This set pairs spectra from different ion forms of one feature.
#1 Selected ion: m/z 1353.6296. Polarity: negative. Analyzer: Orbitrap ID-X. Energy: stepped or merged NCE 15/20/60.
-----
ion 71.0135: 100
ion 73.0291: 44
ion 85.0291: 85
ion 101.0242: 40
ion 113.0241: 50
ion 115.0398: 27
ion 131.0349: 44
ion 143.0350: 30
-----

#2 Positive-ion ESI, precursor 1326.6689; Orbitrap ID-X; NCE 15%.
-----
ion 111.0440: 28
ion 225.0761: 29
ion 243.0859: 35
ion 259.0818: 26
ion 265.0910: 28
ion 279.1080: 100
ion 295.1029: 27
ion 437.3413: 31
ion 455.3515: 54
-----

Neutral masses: 1308.6314 from 1353.6296 as [M+HCOO]-, 1308.6351 from 1326.6689 as [M+NH4]+.
Question: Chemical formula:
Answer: C62H100O29
Question: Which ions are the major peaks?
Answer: from the [M+HCOO]- precursor, 131.0349 C5H7O4-; 113.0241 C5H5O3-; 85.0291 C4H5O2-; 73.0291 C3H5O2-; 71.0135 C3H3O2-
Question: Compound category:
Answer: Prenol lipids / Terpene glycosides
Question: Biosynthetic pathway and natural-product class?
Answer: Terpenoids / Triterpenoids / Oleanane triterpenoids
Question: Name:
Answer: Astersaponin F
Question: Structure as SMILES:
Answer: CC1(C)CCC2(C(=O)OC3OCC(O)C(O)C3OC3OC(C)C(OC4OCC(O)C(OC5OCC(O)C(O)C5O)C4O)C(O)C3O)C(O)CC3(C)C(=CCC4C5(C)CCC(OC6OC(COC7OCC(O)C(O)C7O)C(O)C(O)C6O)C(C)(C)C5CCC43C)C2C1
